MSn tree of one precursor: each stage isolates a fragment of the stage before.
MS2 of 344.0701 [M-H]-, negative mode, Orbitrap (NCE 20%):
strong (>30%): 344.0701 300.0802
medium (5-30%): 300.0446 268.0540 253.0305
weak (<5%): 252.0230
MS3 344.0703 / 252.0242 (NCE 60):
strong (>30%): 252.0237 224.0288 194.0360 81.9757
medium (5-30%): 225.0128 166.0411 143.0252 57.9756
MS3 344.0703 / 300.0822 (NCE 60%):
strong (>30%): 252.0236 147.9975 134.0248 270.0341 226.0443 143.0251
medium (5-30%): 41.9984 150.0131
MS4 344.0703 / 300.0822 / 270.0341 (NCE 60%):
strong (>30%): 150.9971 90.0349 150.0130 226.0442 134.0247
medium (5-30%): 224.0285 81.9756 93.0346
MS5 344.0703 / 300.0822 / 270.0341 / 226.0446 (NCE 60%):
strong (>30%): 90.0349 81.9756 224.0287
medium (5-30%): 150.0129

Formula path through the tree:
C16H14N3O4S-, minus C3H8O3 gives C13H6N3OS-
C16H14N3O4S-, minus CO2 gives C15H14N3O2S-, minus C2H6 gives C13H8N3O2S-, minus CO2 gives C12H8N3S-
Q: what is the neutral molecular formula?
C16H15N3O4S
Structural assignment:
COc1ccc(CNc2ncnc3c(C(=O)O)csc23)c(OC)c1
